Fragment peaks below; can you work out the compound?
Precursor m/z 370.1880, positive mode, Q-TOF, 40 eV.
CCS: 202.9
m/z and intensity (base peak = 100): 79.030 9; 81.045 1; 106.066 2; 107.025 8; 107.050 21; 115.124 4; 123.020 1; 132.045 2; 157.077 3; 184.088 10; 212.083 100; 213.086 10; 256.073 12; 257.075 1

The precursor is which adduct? [M+H]+. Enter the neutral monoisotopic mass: 369.1801. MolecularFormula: C19H23N5O3. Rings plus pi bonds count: 11. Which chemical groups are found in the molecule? carboxylic acid, amide, tertiary amine, benzene ring, piperazine. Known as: 5-({4-[(4-ethylpiperazin-1-yl)methyl]phenyl}carbamoyl)pyrazine-2-carboxylic acid. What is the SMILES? CCN1CCN(Cc2ccc(NC(=O)c3cnc(C(=O)O)cn3)cc2)CC1.
